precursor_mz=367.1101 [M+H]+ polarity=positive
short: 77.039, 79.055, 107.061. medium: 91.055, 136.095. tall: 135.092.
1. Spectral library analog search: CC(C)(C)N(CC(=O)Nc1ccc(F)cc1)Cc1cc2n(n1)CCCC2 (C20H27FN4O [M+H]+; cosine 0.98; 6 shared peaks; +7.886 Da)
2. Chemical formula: C17H20Cl2N4O
3. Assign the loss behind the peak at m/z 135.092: C9H10Cl2N2O
4. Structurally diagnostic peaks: 77.039 = phenyl
5. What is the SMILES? CN(CC(=O)Nc1c(Cl)cccc1Cl)Cc1cc2n(n1)CCCC2
6. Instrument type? Bruker timsTOF Pro 2
7. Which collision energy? 60 eV
